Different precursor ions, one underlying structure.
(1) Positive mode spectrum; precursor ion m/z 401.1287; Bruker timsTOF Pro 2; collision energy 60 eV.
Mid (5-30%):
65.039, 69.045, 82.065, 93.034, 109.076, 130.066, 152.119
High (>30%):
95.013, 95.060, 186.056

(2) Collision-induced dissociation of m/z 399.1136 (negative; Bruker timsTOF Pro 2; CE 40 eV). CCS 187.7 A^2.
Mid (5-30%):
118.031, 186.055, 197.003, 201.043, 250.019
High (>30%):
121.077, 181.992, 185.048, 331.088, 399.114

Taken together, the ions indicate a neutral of 400.1214 from 401.1287 as [M+H]+, 400.1209 from 399.1136 as [M-H]-.
1. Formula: C19H20N4O4S
2. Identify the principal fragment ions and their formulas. from the [M-H]- precursor, 331.088 C15H15N4O3S-; 250.019 C11H8NO4S-; 197.003 C7H5N2O3S-; 181.992 C7H4NO3S-; 121.077 C7H9N2-
3. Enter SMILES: O=C(Nc1ccc(S(=O)(=O)N2CCC(c3ncc[nH]3)CC2)cc1)c1ccco1
